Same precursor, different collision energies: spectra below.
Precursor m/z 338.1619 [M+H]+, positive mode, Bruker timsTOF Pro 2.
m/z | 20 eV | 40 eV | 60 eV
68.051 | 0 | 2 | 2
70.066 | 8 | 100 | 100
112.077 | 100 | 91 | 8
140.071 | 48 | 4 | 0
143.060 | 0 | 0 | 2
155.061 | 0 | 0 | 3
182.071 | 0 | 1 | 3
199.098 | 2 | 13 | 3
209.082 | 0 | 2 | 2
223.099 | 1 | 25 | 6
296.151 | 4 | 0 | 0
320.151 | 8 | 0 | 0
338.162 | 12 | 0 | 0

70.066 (C4H8N+) becomes the base peak at high energy, while 112.077 (C6H10NO+) holds that role at low energy.
{"fragments": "223.099 C13H11N4+, 199.098 C11H11N4+, 140.071 C7H10NO2+, 112.077 C6H10NO+, 70.066 C4H8N+", "formula": "C18H19N5O2", "smiles": "CC(=O)N1CCCC1C(=O)Nc1cc(C)n(-c2cccc(C#N)c2)n1"}
